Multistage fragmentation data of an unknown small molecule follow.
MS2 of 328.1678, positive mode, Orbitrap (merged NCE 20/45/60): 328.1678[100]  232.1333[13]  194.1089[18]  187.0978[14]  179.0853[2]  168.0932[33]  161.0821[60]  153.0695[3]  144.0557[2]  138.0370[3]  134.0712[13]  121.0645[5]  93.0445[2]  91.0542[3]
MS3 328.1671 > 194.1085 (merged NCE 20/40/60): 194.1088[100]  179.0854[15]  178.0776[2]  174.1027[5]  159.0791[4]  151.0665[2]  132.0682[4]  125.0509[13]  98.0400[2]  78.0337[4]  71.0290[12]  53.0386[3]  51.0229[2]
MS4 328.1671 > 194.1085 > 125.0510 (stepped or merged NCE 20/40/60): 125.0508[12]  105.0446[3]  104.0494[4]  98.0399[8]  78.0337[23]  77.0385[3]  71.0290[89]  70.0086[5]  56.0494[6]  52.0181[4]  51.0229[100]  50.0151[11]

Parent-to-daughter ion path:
C16H19FN7+ -(C6H6N4)-> C10H13FN3+ -(C4H7N)-> C6H6FN2+
{"adduct": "[M+H]+", "formula": "C16H18FN7", "smiles": "n1cnc(CC)c(F)c1N1CCN(c2ncnc3cc[nH]c23)CC1"}
